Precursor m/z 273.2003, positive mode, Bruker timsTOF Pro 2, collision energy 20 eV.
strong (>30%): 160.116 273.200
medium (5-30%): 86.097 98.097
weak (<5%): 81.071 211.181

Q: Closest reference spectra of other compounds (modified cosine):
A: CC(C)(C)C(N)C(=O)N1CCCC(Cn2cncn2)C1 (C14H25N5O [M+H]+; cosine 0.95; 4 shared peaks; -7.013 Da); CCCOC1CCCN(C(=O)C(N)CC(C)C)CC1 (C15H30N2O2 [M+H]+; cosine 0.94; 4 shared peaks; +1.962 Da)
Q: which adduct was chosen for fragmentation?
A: [M+H]+
Q: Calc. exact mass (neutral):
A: 272.1922
Q: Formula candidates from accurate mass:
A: C14H28N2OS (+2.9 ppm), C16H26F2O (-7.9 ppm), C16H29ClO (+8.6 ppm), C15H29O2P (+9.2 ppm); 6 CHNOPSFCl formulas within 10 ppm
Q: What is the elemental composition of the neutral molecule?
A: C14H28N2OS
Q: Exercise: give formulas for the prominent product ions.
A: 160.116 C8H18NS+; 98.097 C6H12N+; 86.097 C5H12N+
Q: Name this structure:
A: (2S)-2-amino-1-[3-(ethylsulfanyl)azepan-1-yl]-3,3-dimethylbutan-1-one
Q: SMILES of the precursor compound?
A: CCSC1CCCCN(C(=O)C(N)C(C)(C)C)C1
